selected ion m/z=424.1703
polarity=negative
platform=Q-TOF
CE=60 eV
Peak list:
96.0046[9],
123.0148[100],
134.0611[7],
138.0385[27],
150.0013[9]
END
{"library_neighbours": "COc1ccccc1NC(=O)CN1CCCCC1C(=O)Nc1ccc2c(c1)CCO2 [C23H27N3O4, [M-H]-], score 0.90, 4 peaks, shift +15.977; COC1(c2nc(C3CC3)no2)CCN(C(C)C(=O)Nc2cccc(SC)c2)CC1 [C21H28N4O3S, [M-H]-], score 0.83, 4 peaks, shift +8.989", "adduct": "[M-H]-", "candidate_formulas": "C23H27N3O3S (+0.6 ppm), C11H27F4N9S2 (+2.1 ppm), C18H25F2N7OS (-7.9 ppm), C16H28FN3O9 (-8.0 ppm); 140 CHNOPSFCl formulas within 10 ppm", "formula": "C23H27N3O3S", "precursor_ion": "C23H26N3O3S-", "smiles": "CSc1cccc(NC(=O)CN2CCCCC2C(=O)Nc2ccc3c(c2)CCO3)c1"}
